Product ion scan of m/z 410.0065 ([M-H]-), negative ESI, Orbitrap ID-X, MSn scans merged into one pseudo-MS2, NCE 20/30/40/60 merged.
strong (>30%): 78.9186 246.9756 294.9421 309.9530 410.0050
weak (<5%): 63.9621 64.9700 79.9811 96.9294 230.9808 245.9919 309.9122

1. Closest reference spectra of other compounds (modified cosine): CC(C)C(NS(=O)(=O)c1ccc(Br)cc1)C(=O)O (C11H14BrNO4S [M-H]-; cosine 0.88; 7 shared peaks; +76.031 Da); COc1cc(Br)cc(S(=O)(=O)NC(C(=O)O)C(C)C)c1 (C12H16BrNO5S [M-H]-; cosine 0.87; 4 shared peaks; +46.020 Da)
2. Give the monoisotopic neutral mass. 411.0140
3. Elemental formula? C17H18BrNO4S
4. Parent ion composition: C17H17BrNO4S-
5. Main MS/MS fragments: 309.9530 C12H9BrNO2S-; 294.9421 C12H8BrO2S-; 230.9808 C12H8Br-; 78.9186 Br-
6. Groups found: carboxylic acid, sulfonamide, benzene ring, aryl bromide
7. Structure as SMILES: CC(C)C(NS(=O)(=O)c1ccc(-c2ccc(Br)cc2)cc1)C(=O)O
